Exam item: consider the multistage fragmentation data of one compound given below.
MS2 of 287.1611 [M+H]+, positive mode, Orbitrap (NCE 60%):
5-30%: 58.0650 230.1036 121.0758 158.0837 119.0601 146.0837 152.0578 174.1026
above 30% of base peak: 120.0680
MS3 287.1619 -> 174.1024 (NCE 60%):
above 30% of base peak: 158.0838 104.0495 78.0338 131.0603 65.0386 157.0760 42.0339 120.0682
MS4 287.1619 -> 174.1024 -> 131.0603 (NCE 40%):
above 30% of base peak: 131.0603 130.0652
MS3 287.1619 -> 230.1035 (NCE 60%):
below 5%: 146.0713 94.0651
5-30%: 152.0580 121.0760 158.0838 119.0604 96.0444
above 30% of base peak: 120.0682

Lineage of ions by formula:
C14H19N6O+ -(C4H7N3O)-> C10H12N3+ -(C2H5N)-> C8H7N2+
C14H19N6O+ -(C3H7N)-> C11H12N5O+
1. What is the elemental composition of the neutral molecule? C14H18N6O
2. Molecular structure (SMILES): CN1CCN(c2cc(C(=O)Nc3cn[nH]c3)ccn2)CC1
